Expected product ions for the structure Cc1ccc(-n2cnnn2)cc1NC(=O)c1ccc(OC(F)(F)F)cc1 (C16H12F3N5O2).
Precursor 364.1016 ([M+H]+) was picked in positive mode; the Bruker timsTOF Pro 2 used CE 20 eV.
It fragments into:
146.0716 2
149.0717 2
174.0670 4
189.0170 100
251.0832 3
318.0861 20
321.0846 2
336.0970 16
364.1028 45
Collision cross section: 192.6
